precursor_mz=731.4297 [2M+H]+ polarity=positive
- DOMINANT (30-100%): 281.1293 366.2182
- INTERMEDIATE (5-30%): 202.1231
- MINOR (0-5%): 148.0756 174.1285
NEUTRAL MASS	365.2103
FORMULA	C22H27N3O2
GROUPS	amide, aniline nitrogen, benzene ring, piperidine
SMILES	CN(C)c1cccc(C(=O)NCc2ccc(C(=O)N3CCCCC3)cc2)c1
INSTRUMENT	Bruker timsTOF Pro 2
COLLISION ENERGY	60 eV
CCS	274.3
